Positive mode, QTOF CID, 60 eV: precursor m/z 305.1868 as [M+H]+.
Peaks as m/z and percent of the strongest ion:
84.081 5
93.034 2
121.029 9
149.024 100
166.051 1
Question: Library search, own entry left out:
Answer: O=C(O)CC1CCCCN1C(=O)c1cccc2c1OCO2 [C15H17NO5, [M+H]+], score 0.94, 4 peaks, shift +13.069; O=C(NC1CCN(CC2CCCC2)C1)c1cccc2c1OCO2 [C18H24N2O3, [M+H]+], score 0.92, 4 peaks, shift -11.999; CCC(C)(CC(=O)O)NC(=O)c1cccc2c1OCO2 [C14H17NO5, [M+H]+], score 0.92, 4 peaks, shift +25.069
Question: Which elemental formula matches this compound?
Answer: C17H24N2O3
Question: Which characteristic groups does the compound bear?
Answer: amide, tertiary amine, benzene ring, piperidine
Question: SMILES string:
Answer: CC(C)(C)N1CCC(NC(=O)c2cccc3c2OCO3)CC1
